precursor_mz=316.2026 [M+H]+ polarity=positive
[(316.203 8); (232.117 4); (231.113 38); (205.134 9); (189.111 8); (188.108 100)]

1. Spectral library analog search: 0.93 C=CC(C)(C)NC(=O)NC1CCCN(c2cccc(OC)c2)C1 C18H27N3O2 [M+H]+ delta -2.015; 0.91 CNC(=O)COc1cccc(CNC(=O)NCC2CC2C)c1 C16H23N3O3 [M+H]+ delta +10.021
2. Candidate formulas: C15H26FN3O3 (-1.6 ppm), C18H25N3O2 (+2.1 ppm), C16H30NO3P (-3.2 ppm), C13H26ClN7 (+4.8 ppm); 18 CHNOPSFCl formulas within 10 ppm
3. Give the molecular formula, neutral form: C18H25N3O2
4. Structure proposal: CC1(C)CCN1C(=O)NC(CN1CCCC1=O)c1ccccc1
5. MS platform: Bruker timsTOF Pro 2
6. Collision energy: 20 eV
7. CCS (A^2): 254.0
